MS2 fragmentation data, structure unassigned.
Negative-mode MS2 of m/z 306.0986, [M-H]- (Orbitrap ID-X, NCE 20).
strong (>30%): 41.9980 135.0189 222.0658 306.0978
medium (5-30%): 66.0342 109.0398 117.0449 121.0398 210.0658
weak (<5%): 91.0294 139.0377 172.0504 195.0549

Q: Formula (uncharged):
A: C16H13N5O2
Q: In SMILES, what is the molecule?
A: Cc1nc(Cn2cccc2C(=O)Nc2cccc(C#N)c2)no1
